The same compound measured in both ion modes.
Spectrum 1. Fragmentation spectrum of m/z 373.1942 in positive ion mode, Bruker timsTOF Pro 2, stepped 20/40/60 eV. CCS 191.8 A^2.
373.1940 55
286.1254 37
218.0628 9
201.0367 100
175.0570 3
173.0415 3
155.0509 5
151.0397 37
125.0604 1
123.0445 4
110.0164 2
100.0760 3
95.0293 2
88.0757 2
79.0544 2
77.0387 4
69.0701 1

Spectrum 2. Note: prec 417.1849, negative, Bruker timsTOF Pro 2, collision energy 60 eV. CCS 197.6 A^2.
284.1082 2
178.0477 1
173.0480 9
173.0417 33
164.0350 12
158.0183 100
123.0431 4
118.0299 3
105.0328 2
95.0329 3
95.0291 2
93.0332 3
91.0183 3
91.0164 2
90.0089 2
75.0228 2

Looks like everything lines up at 372.1869 from 373.1942 as [M+H]+, 372.1867 from 417.1849 as [M+HCOO]- neutral.
FORMULA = C18H26F2N2O4
FRAGMENTS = from the [M+HCOO]- precursor, 173.0417 C8H7F2O2-, 164.0350 C8H6NO3-, 158.0183 C7H4F2O2-
SMILES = COc1cc(C(=O)NCC(C(C)C)N2CCOCC2)ccc1OC(F)F
NAME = 4-(difluoromethoxy)-3-methoxy-N-[3-methyl-2-(morpholin-4-yl)butyl]benzamide
